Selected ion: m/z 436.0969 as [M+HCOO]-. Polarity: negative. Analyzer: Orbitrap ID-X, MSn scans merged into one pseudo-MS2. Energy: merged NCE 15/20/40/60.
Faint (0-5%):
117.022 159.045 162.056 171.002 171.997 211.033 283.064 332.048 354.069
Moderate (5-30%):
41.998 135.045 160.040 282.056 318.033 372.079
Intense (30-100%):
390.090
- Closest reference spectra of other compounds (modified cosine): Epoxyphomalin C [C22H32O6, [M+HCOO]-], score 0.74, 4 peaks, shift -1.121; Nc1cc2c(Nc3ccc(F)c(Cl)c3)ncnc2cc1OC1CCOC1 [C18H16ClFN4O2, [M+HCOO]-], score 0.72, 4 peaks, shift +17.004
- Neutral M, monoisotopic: 391.0987
- Formula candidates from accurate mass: C20H19ClFNO4 (+0.1 ppm), C22H10FN7 (+1.3 ppm), C18H15F2N3O5 (+1.8 ppm), C15H28Cl2FNOS2 (+3.5 ppm), C10H19F2N5O7S (+3.5 ppm); 73 CHNOPSFCl formulas within 5 ppm
- What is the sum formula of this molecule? C20H19ClFNO4
- What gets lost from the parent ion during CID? CH2O2 (formic acid from the adduct) to 390.090
- Substructure-indicative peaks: 41.998 = cyanate
- Which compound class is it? Benzopyrans / 1-benzopyrans
- Give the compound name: Tonabersat
- Output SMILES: Fc1ccc(C(=O)NC2c3cc(C(C)=O)ccc3OC(C)(C)C2O)cc1Cl
